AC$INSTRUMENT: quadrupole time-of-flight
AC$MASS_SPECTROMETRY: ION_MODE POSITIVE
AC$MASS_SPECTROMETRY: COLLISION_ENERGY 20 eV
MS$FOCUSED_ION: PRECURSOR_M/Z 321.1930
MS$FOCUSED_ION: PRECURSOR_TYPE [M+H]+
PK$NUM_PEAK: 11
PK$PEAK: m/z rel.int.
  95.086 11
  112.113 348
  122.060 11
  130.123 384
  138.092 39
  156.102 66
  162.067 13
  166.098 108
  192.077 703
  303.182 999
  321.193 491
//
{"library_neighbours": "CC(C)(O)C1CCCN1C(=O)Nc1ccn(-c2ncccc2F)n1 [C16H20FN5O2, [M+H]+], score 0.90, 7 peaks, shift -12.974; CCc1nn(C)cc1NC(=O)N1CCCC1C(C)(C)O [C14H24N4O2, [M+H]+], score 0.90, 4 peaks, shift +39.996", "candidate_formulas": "C16H24N4O3 (+2.8 ppm), C15H29ClN2O3 (-3.0 ppm), C14H26F2N4S (+3.4 ppm), C10H25N8O2P (+6.0 ppm), C13H25F5N2O (-9.3 ppm); 19 CHNOPSFCl formulas within 10 ppm", "formula": "C16H24N4O3", "fragments": "303.182 C16H23N4O2+; 192.077 C9H10N3O2+; 130.123 C7H16NO+", "neutral_losses": "H2O (water) to 303.182", "smiles": "CC(C)(O)C1CCCN1C(=O)NCc1ncc2c(n1)CCOC2"}
